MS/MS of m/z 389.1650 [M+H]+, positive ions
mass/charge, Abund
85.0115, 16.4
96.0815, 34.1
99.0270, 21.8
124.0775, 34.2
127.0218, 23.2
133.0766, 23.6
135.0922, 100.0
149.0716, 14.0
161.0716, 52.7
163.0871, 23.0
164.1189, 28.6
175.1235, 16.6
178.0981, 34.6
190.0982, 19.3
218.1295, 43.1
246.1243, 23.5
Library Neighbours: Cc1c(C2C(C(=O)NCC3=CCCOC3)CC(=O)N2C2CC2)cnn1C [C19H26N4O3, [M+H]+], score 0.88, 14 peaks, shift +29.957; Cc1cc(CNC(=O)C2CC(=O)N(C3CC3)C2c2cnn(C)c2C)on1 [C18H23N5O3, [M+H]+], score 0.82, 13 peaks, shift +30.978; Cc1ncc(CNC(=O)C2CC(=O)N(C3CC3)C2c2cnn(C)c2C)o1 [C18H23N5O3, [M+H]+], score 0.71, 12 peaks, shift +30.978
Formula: C19H24N4O3S
Rdbe: 10
Smiles: Cc1c(C2C(C(=O)NC(CO)c3ccsc3)CC(=O)N2C2CC2)cnn1C
Instrument: Bruker timsTOF Pro 2
Collision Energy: 40 eV
Ccs: 192.1
